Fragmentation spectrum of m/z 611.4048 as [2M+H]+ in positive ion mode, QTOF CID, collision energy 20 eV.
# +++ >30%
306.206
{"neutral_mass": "305.1991", "formula": "C18H27NO3"}
